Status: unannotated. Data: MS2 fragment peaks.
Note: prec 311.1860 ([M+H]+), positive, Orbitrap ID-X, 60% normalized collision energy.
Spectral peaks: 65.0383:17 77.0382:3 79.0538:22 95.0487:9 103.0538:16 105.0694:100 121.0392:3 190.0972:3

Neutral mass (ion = [M+H]+): 311.1860 - 1.0073 = 310.1787 Da.
Mass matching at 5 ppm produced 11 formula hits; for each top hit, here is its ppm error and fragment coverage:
C18H30S2 -0.5 ppm, 92%
C8H20F2N10O -0.8 ppm, 28%
C18H22N4O -2.1 ppm, 100%
C17H26O5 +2.3 ppm, 97%
C11H19FN10 +2.9 ppm, 92%
Checked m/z 121.0392 again - fits C6H5N2O+ under C18H22N4O, nothing fits under C17H26O5.
best_formula=C18H22N4O ppm_error=-2.1 rdbe=10
The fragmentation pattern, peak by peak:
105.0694 C8H9+, loss of C10H14N4O
103.0538 C8H7+, loss of C10H16N4O
79.0538 C6H7+, loss of C12H16N4O
65.0383 C5H5+, loss of C13H18N4O
The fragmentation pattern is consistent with n1nccc(C(=O)N2CCN(CCc3ccccc3)CC2)c1C, formula C18H22N4O.
